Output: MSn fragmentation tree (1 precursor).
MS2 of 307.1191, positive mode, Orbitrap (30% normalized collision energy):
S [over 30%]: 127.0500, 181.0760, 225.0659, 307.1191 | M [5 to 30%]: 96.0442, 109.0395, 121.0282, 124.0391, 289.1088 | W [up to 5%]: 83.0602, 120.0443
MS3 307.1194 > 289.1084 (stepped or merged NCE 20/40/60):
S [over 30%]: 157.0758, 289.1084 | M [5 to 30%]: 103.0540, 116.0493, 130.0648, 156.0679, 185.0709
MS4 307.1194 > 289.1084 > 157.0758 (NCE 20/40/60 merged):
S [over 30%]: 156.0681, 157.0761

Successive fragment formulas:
C17H15N4O2+ -(H2O)-> C17H13N4O+ -(C7H4N2O)-> C10H9N2+
Adduct:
[M+H]+
Which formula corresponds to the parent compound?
C17H14N4O2
Which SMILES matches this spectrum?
Cn1ccnc1C(=O)c1ccc(NC(=O)c2ccccn2)cc1
